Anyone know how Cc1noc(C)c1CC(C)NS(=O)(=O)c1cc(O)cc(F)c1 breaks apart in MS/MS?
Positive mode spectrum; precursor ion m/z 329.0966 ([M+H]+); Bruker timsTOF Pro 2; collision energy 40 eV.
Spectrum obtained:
	80.0501; 137
	81.0581; 255
	94.0658; 137
	95.0737; 233
	96.0815; 999
	97.0759; 125
	111.0247; 223
	138.0918; 409
Ion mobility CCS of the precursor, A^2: 172.7
